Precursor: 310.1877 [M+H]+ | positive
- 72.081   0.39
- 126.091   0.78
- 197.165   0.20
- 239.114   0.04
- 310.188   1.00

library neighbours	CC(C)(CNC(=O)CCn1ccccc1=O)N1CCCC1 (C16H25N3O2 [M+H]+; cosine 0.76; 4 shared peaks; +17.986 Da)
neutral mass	309.1801
candidate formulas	C14H23N5O3 (+1.1 ppm), C12H25F2N5S (+1.8 ppm), C9H24ClN9O (+3.8 ppm), C12H28N3O4P (-4.3 ppm); 7 CHNOPSFCl formulas within 5 ppm
formula	C14H23N5O3
smiles	C(=O)(CCn1cc([N+](=O)[O-])cn1)NCC(C)(C)N1CCCC1
instrument	Orbitrap ID-X
collision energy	NCE 20%
